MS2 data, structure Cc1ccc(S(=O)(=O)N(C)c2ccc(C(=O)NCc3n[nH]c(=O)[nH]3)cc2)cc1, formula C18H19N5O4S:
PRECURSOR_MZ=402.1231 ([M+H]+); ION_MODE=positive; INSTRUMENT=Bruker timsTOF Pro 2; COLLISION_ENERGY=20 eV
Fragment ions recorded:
(133.0760, 2.2)[C8H9N2+] (134.0603, 3.5)[C8H8NO+] (247.1061, 4.1) (262.0898, 5.1)[C14H16NO2S+] (288.0695, 100.0)[C15H14NO3S+] (290.0677, 8.0) (402.1235, 3.2)[C18H20N5O4S+]
Ion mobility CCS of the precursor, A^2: 188.6
